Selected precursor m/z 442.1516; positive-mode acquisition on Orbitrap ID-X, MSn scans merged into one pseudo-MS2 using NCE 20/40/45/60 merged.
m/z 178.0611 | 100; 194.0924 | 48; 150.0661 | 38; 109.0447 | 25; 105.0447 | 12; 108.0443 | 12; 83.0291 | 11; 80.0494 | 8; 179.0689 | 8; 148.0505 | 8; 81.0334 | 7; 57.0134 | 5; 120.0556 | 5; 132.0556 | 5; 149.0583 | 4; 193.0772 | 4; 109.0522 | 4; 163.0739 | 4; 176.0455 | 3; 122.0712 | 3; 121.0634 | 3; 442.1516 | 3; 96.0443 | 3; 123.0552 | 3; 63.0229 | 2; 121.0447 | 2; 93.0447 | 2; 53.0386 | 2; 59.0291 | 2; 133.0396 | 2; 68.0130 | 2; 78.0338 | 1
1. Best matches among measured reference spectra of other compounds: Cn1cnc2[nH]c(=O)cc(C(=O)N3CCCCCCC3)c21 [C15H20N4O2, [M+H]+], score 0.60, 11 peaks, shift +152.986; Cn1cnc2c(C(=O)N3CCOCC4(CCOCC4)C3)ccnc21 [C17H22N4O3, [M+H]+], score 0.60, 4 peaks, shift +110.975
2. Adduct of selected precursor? [M+H]+
3. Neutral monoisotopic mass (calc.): 441.1448
4. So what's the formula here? C21H20FN5O5
5. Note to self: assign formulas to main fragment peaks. 194.0924 C9H12N3O2+, 179.0689 C8H9N3O2+, 178.0611 C8H8N3O2+, 150.0661 C7H8N3O+, 109.0447 C7H6F+
6. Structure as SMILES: COc1cc2nc(NC(=O)CN3C(=O)NC(C)(c4ccc(F)cc4)C3=O)[nH]c2cc1OC
